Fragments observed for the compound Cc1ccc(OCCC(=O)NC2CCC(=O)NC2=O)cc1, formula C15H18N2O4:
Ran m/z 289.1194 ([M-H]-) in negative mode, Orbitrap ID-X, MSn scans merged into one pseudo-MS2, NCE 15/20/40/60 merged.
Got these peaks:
30-100%: 41.9984 [CNO-], 70.0298 [C3H4NO-], 107.0501 [C7H7O-], 181.0615 [C8H9N2O3-] | 5-30%: 71.0138 [C3H3O2-], 82.0298 [C4H4NO-], 109.0408 [C5H5N2O-], 110.0249 [C5H4NO2-], 110.0613 [C6H8NO-], 127.0515 [C5H7N2O2-], 138.0562 [C7H8NO2-], 289.1189 [C15H17N2O4-] | 0-5%: 58.0298 [C2H4NO-], 106.0423 [C7H6O-], 128.0355 [C5H6NO3-], 154.0510 [C7H8NO3-]
